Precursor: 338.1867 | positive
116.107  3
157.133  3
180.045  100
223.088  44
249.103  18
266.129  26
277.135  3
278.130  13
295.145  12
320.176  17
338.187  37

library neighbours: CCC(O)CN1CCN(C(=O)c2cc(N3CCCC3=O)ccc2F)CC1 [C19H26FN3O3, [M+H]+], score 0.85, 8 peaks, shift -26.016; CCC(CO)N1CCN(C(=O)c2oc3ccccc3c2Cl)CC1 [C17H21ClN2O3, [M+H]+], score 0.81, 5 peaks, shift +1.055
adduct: [M+H]+
formula: C17H24FN3O3
fragments: 266.129 C13H17FN3O2+; 223.088 C11H12FN2O2+; 180.045 C9H7FNO2+
rdbe: 7
smiles: CCC(CO)N1CCN(C(=O)c2cc(NC(C)=O)ccc2F)CC1
instrument: Orbitrap ID-X
collision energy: NCE 30
